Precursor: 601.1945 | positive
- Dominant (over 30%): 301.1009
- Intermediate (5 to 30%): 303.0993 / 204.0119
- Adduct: [2M+H]+
- Identify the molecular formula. C16H16N2O2S
- Peak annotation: 204.0119 C10H6NO2S+
- What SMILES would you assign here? O=C(c1cccc(Oc2nccs2)c1)N1CC2CCC1C2
- Identity: 2-[3-(1,3-thiazol-2-yloxy)benzoyl]-2-azabicyclo[2.2.1]heptane
- Instrument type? Bruker timsTOF Pro 2
- CE: 40 eV
- Collision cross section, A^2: 233.8
